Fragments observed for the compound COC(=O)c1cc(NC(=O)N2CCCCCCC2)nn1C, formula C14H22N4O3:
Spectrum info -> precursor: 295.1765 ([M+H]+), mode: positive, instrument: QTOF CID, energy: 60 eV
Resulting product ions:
medium (5-30%) at m/z 81.009, 82.066, 83.061, 84.083, 95.025, 98.060, 110.072, 112.041, 136.015, 154.062.
large (30-100%) at m/z 112.113, 114.128, 122.035, 123.044, 150.031, 182.057.
Ion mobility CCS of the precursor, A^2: 171.8
